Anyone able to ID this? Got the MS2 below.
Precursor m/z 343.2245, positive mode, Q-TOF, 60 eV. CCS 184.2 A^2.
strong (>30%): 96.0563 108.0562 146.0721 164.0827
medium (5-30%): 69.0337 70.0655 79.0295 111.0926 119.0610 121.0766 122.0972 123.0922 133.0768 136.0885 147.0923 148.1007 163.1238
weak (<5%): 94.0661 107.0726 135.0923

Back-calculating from [M+H]+, 343.2245 - 1.0073 yields a neutral mass of 342.2172 Da.
Even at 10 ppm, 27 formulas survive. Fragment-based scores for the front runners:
C18H26N6O +1.2 ppm, 99%
C15H27FN6O2 -2.1 ppm, 86%
C16H31N4O2P -3.6 ppm, 86%
C17H31ClN4O -4.1 ppm, 63%
C15H30N6OS -8.6 ppm, 86%
best_formula=C18H26N6O ppm_error=+1.2 rdbe=9
Interpretation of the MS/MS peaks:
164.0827 C8H10N3O+, loss of C10H17N3
163.1238 C10H15N2+, loss of C8H12N4O
146.0721 C8H8N3+, loss of C10H19N3O
108.0562 C5H6N3+, loss of C13H21N3O
96.0563 C4H6N3+, loss of C14H21N3O
Which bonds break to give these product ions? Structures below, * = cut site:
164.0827 *C(=O)CCCNc1ncccn1
163.1238 *CCCC(*)c1c(C)nn(C)c1C
108.0562 *CNc1ncccn1
96.0563 *Nc1ncccn1
Identified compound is 4-[(pyrimidin-2-yl)amino]-1-[2-(1,3,5-trimethyl-1H-pyrazol-4-yl)pyrrolidin-1-yl]butan-1-one; C18H26N6O; Cc1nn(C)c(C)c1C1CCCN1C(=O)CCCNc1ncccn1
